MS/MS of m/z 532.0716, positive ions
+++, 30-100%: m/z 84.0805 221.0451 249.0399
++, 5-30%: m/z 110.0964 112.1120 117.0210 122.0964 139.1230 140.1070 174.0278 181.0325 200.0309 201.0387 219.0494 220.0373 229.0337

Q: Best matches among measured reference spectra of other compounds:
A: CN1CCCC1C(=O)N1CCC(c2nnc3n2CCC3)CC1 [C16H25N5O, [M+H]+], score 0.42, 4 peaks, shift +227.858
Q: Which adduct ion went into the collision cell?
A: [M+H]+
Q: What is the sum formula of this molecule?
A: C21H21F3IN3O2
Q: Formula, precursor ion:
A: C21H22F3IN3O2+
Q: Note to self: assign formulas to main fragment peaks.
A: 249.0399 C13H6F3NO+, 221.0451 C12H6F3N+, 84.0805 C5H10N+
Q: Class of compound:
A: Benzene and substituted derivatives / Benzoic acids and derivatives
Q: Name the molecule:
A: Cobimetinib
Q: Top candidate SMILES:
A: O=C(c1ccc(F)c(F)c1Nc1ccc(I)cc1F)N1CC(O)(C2CCCCN2)C1
Q: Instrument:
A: Orbitrap ID-X, MSn scans merged into one pseudo-MS2
Q: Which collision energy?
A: stepped or merged NCE 20/30/40/60
